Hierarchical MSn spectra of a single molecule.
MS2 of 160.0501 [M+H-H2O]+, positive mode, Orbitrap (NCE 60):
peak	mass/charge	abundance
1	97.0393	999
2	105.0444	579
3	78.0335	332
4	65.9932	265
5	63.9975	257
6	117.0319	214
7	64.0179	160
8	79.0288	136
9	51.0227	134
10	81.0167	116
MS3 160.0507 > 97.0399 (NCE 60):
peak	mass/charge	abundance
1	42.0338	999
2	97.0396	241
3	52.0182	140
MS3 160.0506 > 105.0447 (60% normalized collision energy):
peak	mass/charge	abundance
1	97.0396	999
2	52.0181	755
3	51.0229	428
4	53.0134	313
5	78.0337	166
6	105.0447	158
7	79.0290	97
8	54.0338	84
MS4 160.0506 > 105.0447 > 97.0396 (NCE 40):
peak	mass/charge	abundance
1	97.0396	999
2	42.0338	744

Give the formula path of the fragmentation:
C8H6N3O+ -(C2HNO)-> C6H5N2+
Neutral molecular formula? C8H7N3O2. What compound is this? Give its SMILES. Cc1nn2cccnc2c1C(=O)O. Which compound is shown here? 2-methylpyrazolo[1,5-a]pyrimidine-3-carboxylic acid.
